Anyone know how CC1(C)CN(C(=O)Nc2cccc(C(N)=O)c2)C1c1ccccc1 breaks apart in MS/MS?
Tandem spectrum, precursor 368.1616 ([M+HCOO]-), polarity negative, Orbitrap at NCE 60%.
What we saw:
41.998,"93"
44.998,"100"
118.029,"4"
135.056,"2"
160.113,"3"
161.035,"57"
